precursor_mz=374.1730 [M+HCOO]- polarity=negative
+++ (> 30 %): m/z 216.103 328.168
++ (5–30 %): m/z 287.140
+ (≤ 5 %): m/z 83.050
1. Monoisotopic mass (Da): 329.1739
2. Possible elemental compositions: C18H23N3O3 (+2.6 ppm), C16H25F2N3S (+3.3 ppm), C16H20FN7 (-4.9 ppm); 35 CHNOPSFCl formulas within 10 ppm
3. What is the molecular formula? C18H23N3O3
4. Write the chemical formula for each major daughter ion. 328.168 C18H22N3O3-; 287.140 C16H19N2O3-; 216.103 C13H14NO2-
5. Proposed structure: Cc1noc(C)c1NC(=O)NC(c1ccccc1)C1(CO)CCC1
6. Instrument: Bruker timsTOF Pro 2
7. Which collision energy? 20 eV
8. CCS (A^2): 190.5
